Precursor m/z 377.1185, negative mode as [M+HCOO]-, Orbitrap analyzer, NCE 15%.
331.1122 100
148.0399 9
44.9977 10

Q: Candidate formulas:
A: C13H23ClF2O5 (+0.3 ppm), C15H14F2N6O (+1.8 ppm), C17H20N2O3S (+2.5 ppm); 35 CHNOPSFCl formulas within 5 ppm
Q: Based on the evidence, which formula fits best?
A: C17H20N2O3S
Q: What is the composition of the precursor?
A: C18H21N2O5S-
Q: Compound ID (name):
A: N-[(3-hydroxyphenyl)methyl]-4-methyl-2-(oxan-3-yl)-1,3-thiazole-5-carboxamide
Q: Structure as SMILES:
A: Cc1nc(C2CCCOC2)sc1C(=O)NCc1cccc(O)c1
